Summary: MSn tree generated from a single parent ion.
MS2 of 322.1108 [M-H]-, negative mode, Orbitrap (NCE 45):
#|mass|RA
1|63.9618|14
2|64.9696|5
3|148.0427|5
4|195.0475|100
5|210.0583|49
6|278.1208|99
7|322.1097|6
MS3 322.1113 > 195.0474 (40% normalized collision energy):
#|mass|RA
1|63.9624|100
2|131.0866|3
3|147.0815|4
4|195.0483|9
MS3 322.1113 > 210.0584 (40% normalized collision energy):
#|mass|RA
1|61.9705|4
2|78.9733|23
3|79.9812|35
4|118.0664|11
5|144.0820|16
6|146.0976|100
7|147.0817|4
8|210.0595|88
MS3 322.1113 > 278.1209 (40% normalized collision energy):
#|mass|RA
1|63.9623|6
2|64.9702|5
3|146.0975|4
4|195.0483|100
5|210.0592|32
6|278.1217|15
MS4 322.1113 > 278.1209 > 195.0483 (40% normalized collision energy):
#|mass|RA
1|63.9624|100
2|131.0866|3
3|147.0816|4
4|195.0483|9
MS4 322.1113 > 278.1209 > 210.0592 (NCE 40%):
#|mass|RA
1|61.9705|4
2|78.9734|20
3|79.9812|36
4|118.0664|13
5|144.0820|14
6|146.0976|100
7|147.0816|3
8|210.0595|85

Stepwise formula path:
C16H20NO4S- -(C6H9NO2)-> C10H11O2S-
C16H20NO4S- -(C6H8O2)-> C10H12NO2S-
C16H20NO4S- -(CO2)-> C15H20NO2S- -(C5H9N)-> C10H11O2S-
C16H20NO4S- -(CO2)-> C15H20NO2S- -(C5H8)-> C10H12NO2S-
{"formula": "C16H21NO4S", "smiles": "O=C(O)C1CCN(S(=O)(=O)c2ccc3c(c2)CCCC3)CC1"}
